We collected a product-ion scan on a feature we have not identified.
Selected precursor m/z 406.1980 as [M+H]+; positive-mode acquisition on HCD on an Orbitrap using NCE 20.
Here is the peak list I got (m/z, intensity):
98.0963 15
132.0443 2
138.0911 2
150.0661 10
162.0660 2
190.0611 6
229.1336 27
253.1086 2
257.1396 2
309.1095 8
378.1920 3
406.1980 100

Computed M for [M+H]+: 406.1980 - 1.0073 = 405.1907
54 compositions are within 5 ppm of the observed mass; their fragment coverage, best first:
C21H23N7O2 -1.5 ppm, 100%
C18H27ClF3N5 0.0 ppm, 98%
C13H27N9O4S +0.1 ppm, 92%
C18H27ClF3N5 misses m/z 138.0911; C21H23N7O2 gets it as C8H12NO+.
Record: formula C21H23N7O2; mass accuracy -1.5 ppm; RDBE 14; chosen by fragment support.
Product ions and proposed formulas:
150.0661 C7H8N3O+, loss of C14H16N4O
98.0963 C6H12N+, loss of C15H12N6O2
Identified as c1cccc2c1nnn2CC(=O)N1CCC(COc2ccc3nc(C)cn3n2)CC1 (molecular formula C21H23N7O2).
